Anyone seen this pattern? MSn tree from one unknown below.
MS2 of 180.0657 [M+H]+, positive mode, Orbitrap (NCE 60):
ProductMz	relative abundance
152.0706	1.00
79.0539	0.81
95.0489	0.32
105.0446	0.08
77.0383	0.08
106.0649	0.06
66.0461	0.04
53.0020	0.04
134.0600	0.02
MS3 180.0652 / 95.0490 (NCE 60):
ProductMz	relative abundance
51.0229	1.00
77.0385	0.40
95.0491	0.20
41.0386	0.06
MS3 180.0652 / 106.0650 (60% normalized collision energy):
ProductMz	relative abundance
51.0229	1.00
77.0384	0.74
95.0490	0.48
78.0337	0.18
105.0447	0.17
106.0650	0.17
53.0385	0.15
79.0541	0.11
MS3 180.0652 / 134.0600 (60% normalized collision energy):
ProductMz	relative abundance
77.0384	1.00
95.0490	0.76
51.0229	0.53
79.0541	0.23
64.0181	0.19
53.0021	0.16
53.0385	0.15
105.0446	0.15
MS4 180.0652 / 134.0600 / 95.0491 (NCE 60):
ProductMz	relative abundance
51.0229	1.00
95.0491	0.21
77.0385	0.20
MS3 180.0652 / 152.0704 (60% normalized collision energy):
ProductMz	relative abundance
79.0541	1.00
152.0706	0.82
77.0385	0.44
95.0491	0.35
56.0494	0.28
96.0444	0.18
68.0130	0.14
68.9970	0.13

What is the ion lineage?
C9H10NO3+, minus C2H2O3 gives C7H8N+
C9H10NO3+, minus CH2O2 gives C8H8NO+, minus C2HN gives C6H7O+
C9H10NO3+, minus CO gives C8H10NO2+
- Provide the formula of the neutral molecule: C9H9NO3
- Annotation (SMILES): O=C(O)c1cc2c(cn1)OCCC2
